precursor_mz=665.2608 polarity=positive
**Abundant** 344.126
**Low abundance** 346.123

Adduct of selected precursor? [2M+Na]+
Suggest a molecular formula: C15H20ClN5O
Which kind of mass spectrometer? Bruker timsTOF Pro 2
Collision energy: 40 eV
Collision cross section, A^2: 248.6
